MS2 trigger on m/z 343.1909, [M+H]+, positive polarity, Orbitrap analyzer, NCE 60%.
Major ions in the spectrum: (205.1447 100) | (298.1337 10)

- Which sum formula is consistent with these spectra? C14H26N6O2S
- Ion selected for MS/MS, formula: C14H27N6O2S+
- Assign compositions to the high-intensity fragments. 298.1337 C12H20N5O2S+; 205.1447 C11H17N4+
- Which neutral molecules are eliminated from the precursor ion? C2H7N (dimethylamine or ethylamine) to 298.1337
- Candidate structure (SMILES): Cc1cc(N2CCCCC2)nc(NCCNS(=O)(=O)N(C)C)n1
